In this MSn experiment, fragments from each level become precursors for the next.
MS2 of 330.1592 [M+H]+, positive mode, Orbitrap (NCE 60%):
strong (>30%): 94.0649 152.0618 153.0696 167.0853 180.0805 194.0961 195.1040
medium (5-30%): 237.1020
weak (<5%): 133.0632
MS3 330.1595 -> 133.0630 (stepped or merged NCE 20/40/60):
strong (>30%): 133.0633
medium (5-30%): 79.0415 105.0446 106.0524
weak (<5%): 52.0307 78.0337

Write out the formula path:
C21H20N3O+ -(C14H13O)-> C7H7N3+
formula: C21H19N3O
smiles: N(C(=O)NN=C(C)c1ccc(-c2ccccc2)cc1)c1ccccc1
